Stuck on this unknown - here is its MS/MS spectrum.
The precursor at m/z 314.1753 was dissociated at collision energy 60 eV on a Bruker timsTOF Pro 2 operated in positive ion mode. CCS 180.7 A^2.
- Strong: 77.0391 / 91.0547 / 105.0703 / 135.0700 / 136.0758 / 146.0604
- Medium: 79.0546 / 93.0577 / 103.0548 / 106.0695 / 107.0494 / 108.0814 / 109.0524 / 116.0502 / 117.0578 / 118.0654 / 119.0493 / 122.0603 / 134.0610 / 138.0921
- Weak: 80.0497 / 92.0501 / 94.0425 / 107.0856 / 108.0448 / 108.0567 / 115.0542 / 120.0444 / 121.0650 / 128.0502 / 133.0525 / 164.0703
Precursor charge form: [M+H]+
Neutral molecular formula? C19H23NO3
SMILES: CCc1cc(O)ccc1NC(=O)CCOc1ccc(C)cc1C
